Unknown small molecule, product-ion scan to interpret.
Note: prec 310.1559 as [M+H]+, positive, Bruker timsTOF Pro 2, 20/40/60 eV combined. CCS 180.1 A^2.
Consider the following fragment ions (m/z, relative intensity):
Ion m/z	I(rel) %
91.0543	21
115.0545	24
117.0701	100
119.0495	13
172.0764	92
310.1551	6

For [M+H]+ the neutral molecule weighs 310.1559 - 1.0073 = 309.1486.
Accurate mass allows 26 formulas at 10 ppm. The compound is C18H19N3O2 (+2.9 ppm, 11 rings plus double bonds).
Identify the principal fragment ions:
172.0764 C11H10NO+, loss of C7H10N2O
91.0543 C7H7+, loss of C11H13N3O2
Pieces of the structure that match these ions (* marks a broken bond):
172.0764 *Cc1ncc(-c2ccc(C)cc2)o1
91.0543 *c1ccc(C)cc1
Our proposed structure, Cc1ccc(-c2cnc(Cn3ncc4c3CC(O)CC4)o2)cc1, matches the formula C18H19N3O2.
